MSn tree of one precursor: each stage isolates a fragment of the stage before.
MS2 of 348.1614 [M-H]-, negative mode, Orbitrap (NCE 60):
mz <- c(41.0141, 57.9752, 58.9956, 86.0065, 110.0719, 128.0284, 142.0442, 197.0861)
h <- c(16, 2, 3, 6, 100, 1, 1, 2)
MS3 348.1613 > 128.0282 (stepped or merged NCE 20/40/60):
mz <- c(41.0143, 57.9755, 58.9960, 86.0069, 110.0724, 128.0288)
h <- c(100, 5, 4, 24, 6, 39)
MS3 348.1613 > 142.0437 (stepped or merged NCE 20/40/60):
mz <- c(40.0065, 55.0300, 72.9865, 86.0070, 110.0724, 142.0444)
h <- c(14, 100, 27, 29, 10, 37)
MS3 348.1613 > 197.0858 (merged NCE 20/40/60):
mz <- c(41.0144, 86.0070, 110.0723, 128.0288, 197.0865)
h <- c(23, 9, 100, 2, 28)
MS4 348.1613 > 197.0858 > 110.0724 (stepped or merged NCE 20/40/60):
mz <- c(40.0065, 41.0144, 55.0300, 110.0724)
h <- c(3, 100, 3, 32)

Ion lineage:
C15H22N7OS- -(C11H16N4O)-> C4H6N3S-
C15H22N7OS- -(C10H14N4O)-> C5H8N3S-
C15H22N7OS- -(C7H9N3O)-> C8H13N4S- -(C3H5NS)-> C5H8N3-
Candidate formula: C15H23N7OS
Molecular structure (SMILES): CCc1nsc(N2CCN(C(=O)Nc3cn(C)nc3CC)CC2)n1
